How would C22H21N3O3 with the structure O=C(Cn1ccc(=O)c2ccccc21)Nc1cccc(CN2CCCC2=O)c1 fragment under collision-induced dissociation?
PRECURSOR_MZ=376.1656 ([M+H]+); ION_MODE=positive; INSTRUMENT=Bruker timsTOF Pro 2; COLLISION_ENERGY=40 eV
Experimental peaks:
+++, >30% | 118.0659 132.0452 146.0609 263.1182 376.1662
++, 5-30% | 98.0606 130.0660 144.0821 158.0613 159.0683 170.0607 186.0556 235.1235 245.1078 273.1022 291.1120
CCS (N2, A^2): 179.5
